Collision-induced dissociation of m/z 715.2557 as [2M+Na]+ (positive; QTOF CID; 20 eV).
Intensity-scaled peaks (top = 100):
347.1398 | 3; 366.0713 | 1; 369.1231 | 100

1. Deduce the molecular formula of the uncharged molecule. C18H19FN2O4
2. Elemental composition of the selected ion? C36H38F2N4NaO8+
